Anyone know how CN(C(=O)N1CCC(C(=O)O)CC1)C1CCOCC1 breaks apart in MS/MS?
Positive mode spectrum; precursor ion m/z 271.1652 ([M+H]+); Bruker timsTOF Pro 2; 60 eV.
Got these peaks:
m/z (Th)	65.039	67.043	67.055	68.052	69.033	70.043	82.028	82.066	83.049	84.081	92.051	94.065	96.081	97.053	99.045	110.061	112.076	113.061
INTENSITY	15	17	74	5	11	4	7	51	100	34	15	33	6	4	4	30	25	12
Collision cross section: 161.3
